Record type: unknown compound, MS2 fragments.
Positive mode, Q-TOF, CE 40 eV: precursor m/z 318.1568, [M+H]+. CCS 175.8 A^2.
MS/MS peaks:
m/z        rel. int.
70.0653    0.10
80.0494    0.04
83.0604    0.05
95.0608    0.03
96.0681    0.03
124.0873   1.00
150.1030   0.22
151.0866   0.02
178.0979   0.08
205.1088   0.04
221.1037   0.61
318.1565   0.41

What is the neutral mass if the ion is [M+H]+? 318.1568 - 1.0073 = 317.1495 Da.
Elemental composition C15H19N5O3 (+2.3 ppm, RDBE 9), picked from 31 formulas within 10 ppm.
Fragment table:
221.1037 C10H13N4O2+, loss of C5H7NO
205.1088 C10H13N4O+, loss of C5H7NO2
178.0979 C9H12N3O+, loss of C6H8N2O2
150.1030 C8H12N3+, loss of C7H8N2O3
124.0873 C6H10N3+, loss of C9H10N2O3
95.0608 C5H7N2+, loss of C10H13N3O3
83.0604 C4H7N2+, loss of C11H13N3O3
80.0494 C5H6N+, loss of C10H14N4O3
70.0653 C4H8N+, loss of C11H12N4O3; pyrrolinium (proline/pyrrolidine immonium)
Substructure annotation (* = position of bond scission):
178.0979 *C1CCN(c2cc(C)nn2C)C1=O
124.0873 *CN(*)c1cc(C)nn1C
95.0608 *c1cc(C)nn1C
70.0653 *C1CCCN1*
Structure: Cc1cc(N2CCC(N3C(=O)C4CCCN4C3=O)C2=O)n(C)n1 (C15H19N5O3).
Stereo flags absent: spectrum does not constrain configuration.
